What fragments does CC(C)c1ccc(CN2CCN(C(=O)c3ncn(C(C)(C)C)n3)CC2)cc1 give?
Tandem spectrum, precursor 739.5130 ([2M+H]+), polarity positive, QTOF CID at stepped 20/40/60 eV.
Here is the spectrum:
<pre>
133.101 (Intensität 21) (C10H13+)
180.089 (Intensität 5) (C7H10N5O+)
314.196 (Intensität 17) (C17H24N5O+)
370.261 (Intensität 100) (C21H32N5O+)
</pre>
CCS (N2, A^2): 291.7
